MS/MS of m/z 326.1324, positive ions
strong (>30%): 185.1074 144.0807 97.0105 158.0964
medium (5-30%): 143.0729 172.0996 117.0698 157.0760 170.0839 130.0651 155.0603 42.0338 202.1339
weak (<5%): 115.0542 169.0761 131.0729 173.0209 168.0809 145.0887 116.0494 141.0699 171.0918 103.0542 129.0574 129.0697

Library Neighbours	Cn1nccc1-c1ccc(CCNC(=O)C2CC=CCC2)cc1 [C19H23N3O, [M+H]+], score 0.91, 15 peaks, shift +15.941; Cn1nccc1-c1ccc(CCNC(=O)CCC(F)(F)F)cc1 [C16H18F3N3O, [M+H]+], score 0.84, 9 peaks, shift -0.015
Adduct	[M+H]+
Candidate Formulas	C10H21ClFN7S (-0.1 ppm), C12H18F3N3O4 (+0.6 ppm), C18H19N3OS (+0.7 ppm), C10H20F5N3OS (+1.2 ppm), C13H14F3N7 (-3.6 ppm); 24 CHNOPSFCl formulas within 5 ppm
Formula	C18H19N3OS
Precursor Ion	C18H20N3OS+
Smiles	Cn1cc(-c2ccc(CCNC(=O)Cc3ccsc3)cc2)cn1
Instrument	Orbitrap ID-X
Collision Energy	NCE 60
